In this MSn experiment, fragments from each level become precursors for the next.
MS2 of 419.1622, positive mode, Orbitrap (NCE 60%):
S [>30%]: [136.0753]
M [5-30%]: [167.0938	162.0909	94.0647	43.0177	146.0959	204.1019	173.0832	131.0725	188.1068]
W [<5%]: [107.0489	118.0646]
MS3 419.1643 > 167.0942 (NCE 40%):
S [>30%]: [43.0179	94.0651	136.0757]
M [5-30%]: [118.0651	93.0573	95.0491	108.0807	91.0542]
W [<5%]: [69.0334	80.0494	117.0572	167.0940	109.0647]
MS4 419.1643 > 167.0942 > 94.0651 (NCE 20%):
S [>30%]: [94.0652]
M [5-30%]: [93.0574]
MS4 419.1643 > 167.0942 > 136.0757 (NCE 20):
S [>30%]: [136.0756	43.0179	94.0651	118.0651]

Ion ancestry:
C21H27N2O5S+ -(C12H14NO3S)-> C9H13NO2+ -(C3H5O2)-> C6H8N+
C21H27N2O5S+ -(C12H14NO3S)-> C9H13NO2+ -(CH3O)-> C8H10NO+
What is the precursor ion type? [M+H]+. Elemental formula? C21H26N2O5S. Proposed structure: CC(=O)N1CCc2ccc(S(=O)(=O)N3CCOCC3c3ccc(C)o3)cc2CC1.
